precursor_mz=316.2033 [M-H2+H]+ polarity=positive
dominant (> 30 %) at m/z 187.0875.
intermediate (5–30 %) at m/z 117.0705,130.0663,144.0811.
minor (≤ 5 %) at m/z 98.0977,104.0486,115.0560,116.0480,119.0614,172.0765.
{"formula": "C18H27N3O2", "precursor_ion": "C18H26N3O2+", "groups": "methoxy; secondary amine; urea; benzene ring; piperidine", "smiles": "COC1(C)CCN(C(=O)NCC2Cc3ccccc3CN2)CC1", "instrument": "Bruker timsTOF Pro 2", "collision_energy": "40 eV"}
